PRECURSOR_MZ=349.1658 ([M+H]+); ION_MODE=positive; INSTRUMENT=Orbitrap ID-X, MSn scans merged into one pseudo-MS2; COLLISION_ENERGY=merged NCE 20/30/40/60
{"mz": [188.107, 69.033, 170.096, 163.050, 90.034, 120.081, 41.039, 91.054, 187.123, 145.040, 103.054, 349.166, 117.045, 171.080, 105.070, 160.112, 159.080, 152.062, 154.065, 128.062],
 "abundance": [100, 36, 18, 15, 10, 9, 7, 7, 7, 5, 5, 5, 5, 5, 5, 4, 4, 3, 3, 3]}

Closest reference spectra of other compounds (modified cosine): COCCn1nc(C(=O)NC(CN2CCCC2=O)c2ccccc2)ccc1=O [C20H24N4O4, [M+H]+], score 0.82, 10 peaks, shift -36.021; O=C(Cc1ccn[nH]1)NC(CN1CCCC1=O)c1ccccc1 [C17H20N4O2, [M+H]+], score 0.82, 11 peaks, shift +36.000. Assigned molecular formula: C20H20N4O2. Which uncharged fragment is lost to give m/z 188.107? C8H7N3O. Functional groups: amide, lactam, benzene ring, pyrazole. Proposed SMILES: O=C(NC(CN1CCCC1=O)c1ccccc1)c1cccc2cn[nH]c12.
